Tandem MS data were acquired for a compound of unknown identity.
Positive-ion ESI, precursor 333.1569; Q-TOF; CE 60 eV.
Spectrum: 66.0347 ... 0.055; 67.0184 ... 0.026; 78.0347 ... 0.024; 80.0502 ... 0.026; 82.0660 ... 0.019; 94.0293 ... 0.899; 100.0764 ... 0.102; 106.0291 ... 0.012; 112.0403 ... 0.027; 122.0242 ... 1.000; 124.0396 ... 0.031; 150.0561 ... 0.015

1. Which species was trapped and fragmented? [M+H]+
2. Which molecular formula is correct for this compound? C16H20N4O4
3. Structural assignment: CCOc1ncccc1C(=O)N1CCOC(C)C1c1nc(C)no1
4. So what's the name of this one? (2R,3S)-4-(2-ethoxypyridine-3-carbonyl)-2-methyl-3-(3-methyl-1,2,4-oxadiazol-5-yl)morpholine
